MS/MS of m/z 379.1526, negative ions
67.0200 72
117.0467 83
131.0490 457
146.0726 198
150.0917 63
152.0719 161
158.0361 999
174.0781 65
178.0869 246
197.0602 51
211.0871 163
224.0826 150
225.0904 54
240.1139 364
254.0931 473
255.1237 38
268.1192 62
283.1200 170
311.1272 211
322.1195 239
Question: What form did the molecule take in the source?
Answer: [M-H]-
Question: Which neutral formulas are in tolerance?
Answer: C19H20N6O3 (+0.5 ppm), C12H26F2N2O9 (-2.0 ppm), C19H22F6O (+6.3 ppm); 105 CHNOPSFCl formulas within 10 ppm
Question: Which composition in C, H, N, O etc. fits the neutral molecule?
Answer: C19H20N6O3
Question: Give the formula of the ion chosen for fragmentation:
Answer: C19H19N6O3-
Question: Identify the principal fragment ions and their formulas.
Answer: 311.1272 C15H15N6O2-; 211.0871 C13H11N2O-; 178.0869 C10H12NO2-; 174.0781 C8H8N5-; 152.0719 C8H10NO2-; 150.0917 C9H12NO-; 131.0490 C9H7O-; 67.0200 C4H3O-
Question: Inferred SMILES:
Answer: Cn1nnnc1-c1cccc(NC(=O)C2CCCCN2C(=O)c2ccco2)c1
Question: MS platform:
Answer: Bruker timsTOF Pro 2
Question: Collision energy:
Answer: 40 eV
Question: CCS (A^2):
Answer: 194.9
